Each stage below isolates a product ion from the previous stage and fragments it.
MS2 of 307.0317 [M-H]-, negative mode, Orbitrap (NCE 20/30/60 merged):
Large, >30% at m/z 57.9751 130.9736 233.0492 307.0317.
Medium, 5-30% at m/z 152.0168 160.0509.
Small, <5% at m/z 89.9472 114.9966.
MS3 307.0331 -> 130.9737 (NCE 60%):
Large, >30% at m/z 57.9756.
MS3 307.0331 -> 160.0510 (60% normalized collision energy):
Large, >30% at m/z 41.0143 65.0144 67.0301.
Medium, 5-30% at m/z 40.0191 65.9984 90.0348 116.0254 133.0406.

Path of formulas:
C12H11N4O2S2- -(C9H8N2O2)-> C3H3N2S2-
What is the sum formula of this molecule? C12H12N4O2S2
Give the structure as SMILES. Cc1nnc(SCC(=O)Nc2oc(C)c(C)c2C#N)s1
